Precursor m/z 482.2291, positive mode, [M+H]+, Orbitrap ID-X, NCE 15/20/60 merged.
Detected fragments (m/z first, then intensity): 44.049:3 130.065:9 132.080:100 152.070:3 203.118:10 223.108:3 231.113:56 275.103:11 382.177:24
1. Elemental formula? C26H31N3O6
2. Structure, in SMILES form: CC(NC(=O)C1Cc2ccccc2CN1C(=O)OC(C)(C)C)C(=O)Nc1ccc2c(c1)OCCO2
